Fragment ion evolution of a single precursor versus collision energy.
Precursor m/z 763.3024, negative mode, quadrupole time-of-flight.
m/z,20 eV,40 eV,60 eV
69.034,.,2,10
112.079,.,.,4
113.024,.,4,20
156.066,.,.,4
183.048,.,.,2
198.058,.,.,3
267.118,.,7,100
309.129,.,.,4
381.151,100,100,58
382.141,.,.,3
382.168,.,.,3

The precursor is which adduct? [2M-H]-. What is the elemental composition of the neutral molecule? C18H26N2O5S. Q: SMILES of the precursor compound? CC(C)c1ccc(S(=O)(=O)N2CCN(C(=O)CCCC(=O)O)CC2)cc1.
